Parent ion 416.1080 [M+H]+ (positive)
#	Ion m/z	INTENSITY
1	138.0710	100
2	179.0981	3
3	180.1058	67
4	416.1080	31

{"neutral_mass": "415.1002", "formula": "C20H18FN3O4S", "fragments": "179.0981 C10H12FN2+, 138.0710 C8H9FN+", "smiles": "C1Oc2ccc(S(=O)(=O)N3CCN(c4ccc(F)cc4)CC3)cc2-c2oncc21", "name": "1-{4H-CHROMENO[3,4-D][1,2]OXAZOLE-8-SULFONYL}-4-(4-FLUOROPHENYL)PIPERAZINE", "instrument": "Orbitrap ID-X", "collision_energy": "stepped or merged NCE 20/30/60"}
